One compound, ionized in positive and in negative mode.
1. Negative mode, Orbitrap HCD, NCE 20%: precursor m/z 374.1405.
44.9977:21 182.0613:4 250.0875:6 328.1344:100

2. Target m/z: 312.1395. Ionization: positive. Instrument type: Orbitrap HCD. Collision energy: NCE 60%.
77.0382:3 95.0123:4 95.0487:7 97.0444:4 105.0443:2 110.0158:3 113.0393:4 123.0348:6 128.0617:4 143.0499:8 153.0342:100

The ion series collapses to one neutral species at 329.1423 from 374.1405 as [M+HCOO]-, 329.1428 from 312.1395 as [M+H-H2O]+.
formula: C19H20FNO3
fragments: from the [M+HCOO]- precursor, 328.1344 C19H19FNO3-; 250.0875 C16H12NO2-
smiles: C1(C(O)(CNC(=O)c2ccc(OC)c(F)c2)c2ccccc2)CC1
name: N-(2-cyclopropyl-2-hydroxy-2-phenylethyl)-3-fluoro-4-methoxybenzamide
